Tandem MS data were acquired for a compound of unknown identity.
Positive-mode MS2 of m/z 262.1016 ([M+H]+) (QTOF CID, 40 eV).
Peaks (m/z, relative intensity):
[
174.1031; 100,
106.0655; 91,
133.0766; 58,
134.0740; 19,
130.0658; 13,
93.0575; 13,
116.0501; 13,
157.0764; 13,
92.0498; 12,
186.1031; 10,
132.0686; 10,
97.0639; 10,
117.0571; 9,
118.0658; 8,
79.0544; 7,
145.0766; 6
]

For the [M+H]+ case the neutral comes to 262.1016 - 1.0073 = 261.0943 Da.
Only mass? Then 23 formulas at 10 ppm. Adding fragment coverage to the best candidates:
C8H10F3N7 -2.5 ppm, 95%
C13H15N3OS +2.8 ppm, 100%
C5H11F4N7O -6.9 ppm, 92%
C15H13F2NO -8.4 ppm, 70%
C15H16ClNO +8.7 ppm, 75%
Of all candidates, C13H15N3OS explains the product ions best (+2.8 ppm, RDBE 8).
Product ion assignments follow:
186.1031 C11H12N3+, loss of C2H4OS
174.1031 C10H12N3+, loss of C3H4OS
157.0764 C10H9N2+, loss of C3H7NOS
145.0766 C9H9N2+, loss of C4H7NOS
79.0544 C6H7+, loss of C7H9N3OS
Best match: CSCC(=O)Nc1cc(C)nn1-c1ccccc1 [C13H15N3OS]
